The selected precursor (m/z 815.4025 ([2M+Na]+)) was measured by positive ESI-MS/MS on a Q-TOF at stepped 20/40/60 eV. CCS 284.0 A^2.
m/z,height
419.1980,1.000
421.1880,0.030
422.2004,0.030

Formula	C20H32N2O4S
Precursor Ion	C40H64N4NaO8S2+
